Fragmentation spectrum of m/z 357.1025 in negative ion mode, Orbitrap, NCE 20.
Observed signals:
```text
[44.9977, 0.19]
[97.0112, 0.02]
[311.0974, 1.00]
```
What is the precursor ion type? [M+HCOO]-
Which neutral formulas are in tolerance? C16H16N4OS (-0.6 ppm), C13H22F2O2S2 (+4.4 ppm), C7H16F4N4O5 (-4.4 ppm); 25 CHNOPSFCl formulas within 5 ppm
Proposed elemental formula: C16H16N4OS
Precursor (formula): C17H17N4O3S-
Key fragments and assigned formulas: 311.0974 C16H15N4OS-
Compound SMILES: Cn1nc(-c2ccncc2)cc1CNC(=O)Cc1cccs1
